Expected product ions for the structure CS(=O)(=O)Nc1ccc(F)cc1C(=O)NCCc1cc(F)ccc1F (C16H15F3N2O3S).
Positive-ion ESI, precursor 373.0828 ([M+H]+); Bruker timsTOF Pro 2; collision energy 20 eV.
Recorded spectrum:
mz RA assignment
138.0356 57
141.0521 107
154.0545 162
158.0784 615
167.0622 120
190.0336 32 C7H9FNO2S+
216.0130 608 C8H7FNO3S+
218.0097 36
277.0945 39 C15H12F3N2+
294.0975 999 C15H13F3N2O+
373.0834 407 C16H16F3N2O3S+
